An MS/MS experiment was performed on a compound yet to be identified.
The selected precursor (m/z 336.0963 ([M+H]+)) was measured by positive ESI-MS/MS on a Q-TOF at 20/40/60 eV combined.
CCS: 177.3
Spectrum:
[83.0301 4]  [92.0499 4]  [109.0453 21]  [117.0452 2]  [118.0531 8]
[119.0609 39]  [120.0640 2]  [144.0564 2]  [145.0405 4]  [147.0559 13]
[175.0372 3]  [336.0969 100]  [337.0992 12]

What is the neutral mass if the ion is [M+H]+? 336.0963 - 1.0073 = 335.0890 Da.
Accurate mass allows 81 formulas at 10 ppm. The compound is C16H12F3N3O2 (+2.6 ppm, 11 rings plus double bonds).
Fragment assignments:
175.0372 C8H6F3O+, loss of C8H7N3O
119.0609 C7H7N2+, loss of C9H6F3NO2
92.0499 C6H6N+, loss of C10H7F3N2O2
Each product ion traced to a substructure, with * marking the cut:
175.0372 *Cc1ccccc1OC(F)(F)F
119.0609 *c1c[nH]c2ncccc12
Best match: O=C(NCc1ccccc1OC(F)(F)F)c1c[nH]c2ncccc12 [C16H12F3N3O2]
